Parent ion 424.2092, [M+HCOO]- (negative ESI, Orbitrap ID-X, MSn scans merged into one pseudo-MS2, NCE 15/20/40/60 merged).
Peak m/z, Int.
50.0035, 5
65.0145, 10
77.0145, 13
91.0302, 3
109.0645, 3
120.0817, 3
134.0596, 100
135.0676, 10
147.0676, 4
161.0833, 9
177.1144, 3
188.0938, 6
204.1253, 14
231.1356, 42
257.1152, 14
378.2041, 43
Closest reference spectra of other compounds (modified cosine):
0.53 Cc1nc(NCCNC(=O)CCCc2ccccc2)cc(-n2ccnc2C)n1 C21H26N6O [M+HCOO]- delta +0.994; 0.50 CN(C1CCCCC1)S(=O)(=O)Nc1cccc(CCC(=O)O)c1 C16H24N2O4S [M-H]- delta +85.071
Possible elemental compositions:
C18H35FNO2PS (0.0 ppm), C16H30FN3O6 (-2.3 ppm), C20H25N7O (-2.8 ppm), C12H26FN9O4 (+4.8 ppm); 22 CHNOPSFCl formulas within 5 ppm
Top-ranked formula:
C20H25N7O
Top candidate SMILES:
CCc1ccc(NC(=O)N2CCN(c3cnn4c(CC)nnc4c3)CC2)cc1
Molecule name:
4-{3-ETHYL-[1,2,4]TRIAZOLO[4,3-B]PYRIDAZIN-7-YL}-N-(4-ETHYLPHENYL)PIPERAZINE-1-CARBOXAMIDE
